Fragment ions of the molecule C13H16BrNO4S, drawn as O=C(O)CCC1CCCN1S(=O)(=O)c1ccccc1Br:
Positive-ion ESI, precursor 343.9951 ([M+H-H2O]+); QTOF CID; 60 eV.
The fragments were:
74.015 6 C6H2+, 75.024 4 C6H3+, 76.032 34 C6H4+, 154.949 99 C6H4Br+, 169.067 11, 188.927 11, 202.033 100 C11H8NOS+
Ion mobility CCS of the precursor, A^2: 161.4
